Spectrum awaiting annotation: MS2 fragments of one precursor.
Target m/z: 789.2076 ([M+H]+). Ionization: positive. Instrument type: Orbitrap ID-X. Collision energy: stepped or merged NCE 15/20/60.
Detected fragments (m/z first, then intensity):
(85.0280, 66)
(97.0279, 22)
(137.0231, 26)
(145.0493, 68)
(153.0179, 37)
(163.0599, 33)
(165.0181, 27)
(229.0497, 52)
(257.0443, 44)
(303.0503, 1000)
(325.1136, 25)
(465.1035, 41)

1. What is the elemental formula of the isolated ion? C33H41O22+
2. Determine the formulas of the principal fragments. 465.1035 C21H21O12+; 303.0503 C15H11O7+; 257.0443 C14H9O5+; 163.0599 C6H11O5+; 153.0179 C7H5O4+; 145.0493 C6H9O4+; 85.0280 C4H5O2+
3. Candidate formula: C33H40O22
4. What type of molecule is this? Flavonoid glycosides
5. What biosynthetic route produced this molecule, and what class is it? Shikimates and Phenylpropanoids / Flavonoids
6. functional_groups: phenol, alcohol, glycoside, benzene ring
7. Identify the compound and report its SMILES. O=c1c(OC2OC(CO)C(O)C(O)C2OC2OC(CO)C(O)C(O)C2OC2OC(CO)C(O)C(O)C2O)c(-c2ccc(O)c(O)c2)oc2cc(O)cc(O)c12
